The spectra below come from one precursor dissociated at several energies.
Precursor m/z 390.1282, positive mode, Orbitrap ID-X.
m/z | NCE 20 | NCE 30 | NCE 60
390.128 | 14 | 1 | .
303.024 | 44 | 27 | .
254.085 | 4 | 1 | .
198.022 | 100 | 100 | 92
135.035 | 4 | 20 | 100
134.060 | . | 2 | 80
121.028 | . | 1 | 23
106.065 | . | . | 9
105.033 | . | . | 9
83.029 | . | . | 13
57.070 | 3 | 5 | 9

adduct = [M+H]+
formula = C19H20FN3O3S
name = N-BUTYL-2-[3-(4-FLUOROPHENYL)-1,2,4-OXADIAZOL-5-YL]-N-METHYLBENZENE-1-SULFONAMIDE
smiles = CCCCN(C)S(=O)(=O)c1ccccc1-c1nc(-c2ccc(F)cc2)no1
